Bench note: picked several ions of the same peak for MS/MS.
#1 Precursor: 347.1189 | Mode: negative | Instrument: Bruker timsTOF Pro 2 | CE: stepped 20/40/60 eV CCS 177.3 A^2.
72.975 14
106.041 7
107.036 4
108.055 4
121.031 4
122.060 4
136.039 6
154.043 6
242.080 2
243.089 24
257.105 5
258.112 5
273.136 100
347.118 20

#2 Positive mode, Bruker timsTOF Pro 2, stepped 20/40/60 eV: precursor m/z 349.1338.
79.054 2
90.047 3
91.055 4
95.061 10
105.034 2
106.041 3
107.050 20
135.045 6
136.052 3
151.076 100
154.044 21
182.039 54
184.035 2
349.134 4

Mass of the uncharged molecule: 348.1262 from 347.1189 as [M-H]-; 348.1265 from 349.1338 as [M+H]+.
Determine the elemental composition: C16H20N4O3S
Exercise: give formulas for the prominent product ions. from the [M+H]+ precursor, 182.039 C7H8N3OS+; 154.044 C6H8N3S+; 151.076 C9H11O2+; 107.050 C7H7O+; 95.061 C5H7N2+
In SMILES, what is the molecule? COc1ccc(CNC(=O)CSc2nc(C)cc(N)n2)cc1OC
